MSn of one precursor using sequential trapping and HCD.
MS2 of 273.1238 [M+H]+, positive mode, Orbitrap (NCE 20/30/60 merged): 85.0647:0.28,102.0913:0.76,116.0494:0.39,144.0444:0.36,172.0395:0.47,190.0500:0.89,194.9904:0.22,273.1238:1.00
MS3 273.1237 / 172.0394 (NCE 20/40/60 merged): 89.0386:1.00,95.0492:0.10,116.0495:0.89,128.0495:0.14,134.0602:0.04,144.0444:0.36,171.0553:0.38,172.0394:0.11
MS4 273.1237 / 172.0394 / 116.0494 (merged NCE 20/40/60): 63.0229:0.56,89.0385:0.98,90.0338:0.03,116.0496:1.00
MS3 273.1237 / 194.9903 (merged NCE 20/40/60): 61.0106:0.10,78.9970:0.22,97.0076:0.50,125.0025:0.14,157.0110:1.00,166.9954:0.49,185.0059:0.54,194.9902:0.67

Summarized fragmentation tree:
C15H17N2O3+, minus C5H11NO gives C10H6NO2+, minus C2O2 gives C8H6N+
Question: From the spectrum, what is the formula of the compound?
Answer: C15H16N2O3
Question: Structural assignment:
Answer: O=C(NCC1CCCO1)c1c[nH]c2ccccc2c1=O
